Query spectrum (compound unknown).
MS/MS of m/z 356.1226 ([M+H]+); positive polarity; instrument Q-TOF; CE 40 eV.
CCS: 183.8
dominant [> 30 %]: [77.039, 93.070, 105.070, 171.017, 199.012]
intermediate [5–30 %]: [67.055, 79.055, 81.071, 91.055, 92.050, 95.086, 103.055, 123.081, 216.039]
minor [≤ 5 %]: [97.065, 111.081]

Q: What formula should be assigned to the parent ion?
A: C16H17F3N3O3+
Q: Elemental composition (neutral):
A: C16H16F3N3O3
Q: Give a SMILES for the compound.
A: N#Cc1cc(C(=O)NC2CC(O)C23CCOCC3)cnc1C(F)(F)F
